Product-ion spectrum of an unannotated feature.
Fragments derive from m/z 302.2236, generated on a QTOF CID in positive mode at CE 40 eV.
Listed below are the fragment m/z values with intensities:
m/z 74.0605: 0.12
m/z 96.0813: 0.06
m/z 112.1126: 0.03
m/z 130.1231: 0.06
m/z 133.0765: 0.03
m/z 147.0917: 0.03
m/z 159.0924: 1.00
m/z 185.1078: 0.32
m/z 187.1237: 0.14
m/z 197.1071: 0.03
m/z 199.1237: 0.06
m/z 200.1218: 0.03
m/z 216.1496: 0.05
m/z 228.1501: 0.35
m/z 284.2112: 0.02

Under [M+H]+, neutral M equals 302.2236 - 1.0073 = 301.2163 Da.
Exam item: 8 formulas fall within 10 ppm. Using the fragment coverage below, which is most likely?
C18H27N3O +3.0 ppm, 97%
C8H25F2N9O +4.4 ppm, 91%
C13H27F4N3 +7.3 ppm, 15%
C11H24FN9 +8.1 ppm, 44%
Fragment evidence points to C18H27N3O; deviation +3.0 ppm, 7 rings plus double bonds.
MS2 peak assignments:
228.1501 C14H18N3+, loss of C4H10O
216.1496 C13H18N3+, loss of C5H10O
199.1237 C13H15N2+, loss of C5H13NO
187.1237 C12H15N2+, loss of C6H13NO
185.1078 C12H13N2+, loss of C6H15NO
159.0924 C10H11N2+, loss of C8H17NO
133.0765 C8H9N2+, loss of C10H19NO
130.1231 C7H16NO+, loss of C11H12N2
96.0813 C6H10N+, loss of C12H18N2O
Likely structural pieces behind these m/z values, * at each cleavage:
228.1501 *CN1CCCC(c2nc3cc(C)ccc3[nH]2)C1
216.1496 *N1CCCC(c2nc3cc(C)ccc3[nH]2)C1
199.1237 *CCCC(C*)c1nc2cc(C)ccc2[nH]1
133.0765 *c1nc2cc(C)ccc2[nH]1
Which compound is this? 2-methyl-4-[3-(5-methyl-1H-1,3-benzodiazol-2-yl)piperidin-1-yl]butan-2-ol, C18H27N3O, SMILES Cc1ccc2[nH]c(C3CCCN(CCC(C)(C)O)C3)nc2c1.
